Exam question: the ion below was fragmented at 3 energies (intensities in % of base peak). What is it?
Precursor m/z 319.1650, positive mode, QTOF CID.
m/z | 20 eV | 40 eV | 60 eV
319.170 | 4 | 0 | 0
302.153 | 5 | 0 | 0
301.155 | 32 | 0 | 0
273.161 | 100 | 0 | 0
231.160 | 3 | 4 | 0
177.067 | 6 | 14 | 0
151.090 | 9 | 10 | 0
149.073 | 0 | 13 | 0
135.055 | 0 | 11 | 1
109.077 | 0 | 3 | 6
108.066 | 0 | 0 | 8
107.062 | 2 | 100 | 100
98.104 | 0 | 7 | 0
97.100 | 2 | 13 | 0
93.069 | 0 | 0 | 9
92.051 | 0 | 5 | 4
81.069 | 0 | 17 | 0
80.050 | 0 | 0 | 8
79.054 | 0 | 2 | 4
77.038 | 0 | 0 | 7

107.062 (C6H7N2+) becomes the base peak at high energy, while 273.161 (C16H21N2O2+) holds that role at low energy.
Adduct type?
[M+H]+
Which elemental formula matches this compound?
C17H22N2O4
Connectivity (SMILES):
CC(=O)Nc1ccc(NC(=O)CC2(C(=O)O)CCCCC2)cc1
